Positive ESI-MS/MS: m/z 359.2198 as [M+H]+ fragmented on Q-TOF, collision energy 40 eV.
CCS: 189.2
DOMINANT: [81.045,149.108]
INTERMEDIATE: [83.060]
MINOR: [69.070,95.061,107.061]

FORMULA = C18H26N6O2
SMILES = CC(=O)NC1(c2nc(C)no2)CCN(Cc2ccn(C3CCCC3)n2)C1
